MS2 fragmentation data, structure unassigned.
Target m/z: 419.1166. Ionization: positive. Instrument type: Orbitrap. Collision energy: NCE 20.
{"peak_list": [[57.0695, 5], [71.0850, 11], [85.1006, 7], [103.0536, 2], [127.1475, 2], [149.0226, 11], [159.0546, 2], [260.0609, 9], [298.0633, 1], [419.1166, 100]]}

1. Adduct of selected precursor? [M+H]+
2. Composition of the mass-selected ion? C22H19N4O3S+
3. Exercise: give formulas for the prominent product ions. 260.0609 C13H12N2O2S+
4. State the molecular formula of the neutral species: C22H18N4O3S
5. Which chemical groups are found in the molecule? amide; thioether; benzene ring; pyridine
6. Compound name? N-{4-[(5-PHENYL-1,3,4-OXADIAZOL-2-YL)METHOXY]PHENYL}-2-(PYRIDIN-4-YLSULFANYL)ACETAMIDE
7. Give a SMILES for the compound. O=C(CSc1ccncc1)Nc1ccc(OCc2nnc(-c3ccccc3)o2)cc1
